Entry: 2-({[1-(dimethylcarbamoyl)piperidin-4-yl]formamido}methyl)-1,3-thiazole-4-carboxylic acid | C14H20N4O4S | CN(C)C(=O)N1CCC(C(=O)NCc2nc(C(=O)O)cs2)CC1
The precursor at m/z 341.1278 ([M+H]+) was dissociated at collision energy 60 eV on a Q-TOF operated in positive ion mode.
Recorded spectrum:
- mass_to_charge:166.991 | abundance:100
- mass_to_charge:84.081 | abundance:33
- mass_to_charge:123.092 | abundance:25
- mass_to_charge:141.996 | abundance:23
- mass_to_charge:94.065 | abundance:19
- mass_to_charge:82.067 | abundance:16
- mass_to_charge:110.059 | abundance:10
- mass_to_charge:112.076 | abundance:9
- mass_to_charge:205.046 | abundance:9
- mass_to_charge:93.057 | abundance:8
- mass_to_charge:185.001 | abundance:7
- mass_to_charge:119.049 | abundance:6
CCS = 168.5
